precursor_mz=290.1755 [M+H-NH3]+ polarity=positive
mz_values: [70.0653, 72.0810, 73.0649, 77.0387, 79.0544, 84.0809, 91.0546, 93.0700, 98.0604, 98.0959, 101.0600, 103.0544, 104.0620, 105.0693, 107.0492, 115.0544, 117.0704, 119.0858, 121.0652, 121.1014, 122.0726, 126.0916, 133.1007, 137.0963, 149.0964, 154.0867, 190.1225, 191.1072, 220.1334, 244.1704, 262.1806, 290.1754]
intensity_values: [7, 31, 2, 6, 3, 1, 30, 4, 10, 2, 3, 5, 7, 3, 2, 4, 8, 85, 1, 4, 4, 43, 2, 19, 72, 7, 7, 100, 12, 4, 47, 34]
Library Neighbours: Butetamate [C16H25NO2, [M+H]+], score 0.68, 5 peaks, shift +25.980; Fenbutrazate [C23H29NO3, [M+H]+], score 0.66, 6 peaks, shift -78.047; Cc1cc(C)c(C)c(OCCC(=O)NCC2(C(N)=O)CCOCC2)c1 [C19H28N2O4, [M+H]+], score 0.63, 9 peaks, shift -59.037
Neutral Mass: 306.1943
Candidate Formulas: C17H26N2O3 (+1.4 ppm), C15H31O4P (-4.0 ppm), C12H27ClN6O (+4.2 ppm), C17H26F4 (-7.5 ppm); 14 CHNOPSFCl formulas within 10 ppm
Formula: C17H26N2O3
Smiles: Cc1cc(C)c(C)c(OCCC(=O)NCC(C)(C)C(N)=O)c1
Instrument: Bruker timsTOF Pro 2
Collision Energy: 20/40/60 eV combined
Ccs: 174.0
